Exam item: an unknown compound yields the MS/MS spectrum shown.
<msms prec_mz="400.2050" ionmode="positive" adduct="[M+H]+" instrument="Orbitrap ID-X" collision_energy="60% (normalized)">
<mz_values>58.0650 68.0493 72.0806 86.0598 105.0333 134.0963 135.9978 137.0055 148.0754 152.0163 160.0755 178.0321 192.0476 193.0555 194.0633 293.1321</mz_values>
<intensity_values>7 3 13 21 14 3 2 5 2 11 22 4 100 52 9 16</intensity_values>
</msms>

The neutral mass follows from [M+H]+ as 400.2050 - 1.0073 = 399.1977 Da.
Filtering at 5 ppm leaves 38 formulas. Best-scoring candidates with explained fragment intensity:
C22H29N3O2S -0.8 ppm, 100%
C15H26FN9OS +3.1 ppm, 94%
C19H30FN3O3S -3.7 ppm, 100%
C20H34NO3PS -5.0 ppm, 94%
Tied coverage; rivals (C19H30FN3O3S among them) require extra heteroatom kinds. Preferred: C22H29N3O2S, -0.8 ppm, RDBE 10.
So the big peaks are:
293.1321 C15H21N2O2S+, loss of C7H9N
193.0555 C10H11NOS+, loss of C12H19N2O
192.0476 C10H10NOS+, loss of C12H20N2O
160.0755 C10H10NO+, loss of C12H20N2OS
86.0598 C4H8NO+, loss of C18H22N2OS
Annotation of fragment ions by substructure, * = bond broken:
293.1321 *CCN(C)C(=O)c1ccccc1SCC(=O)NC(C)C
160.0755 *CCN(C)C(=O)c1ccccc1*
86.0598 *C(=O)NC(C)C
The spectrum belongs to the C22H29N3O2S compound CC(C)NC(=O)CSc1ccccc1C(=O)N(C)CCN(C)c1ccccc1.
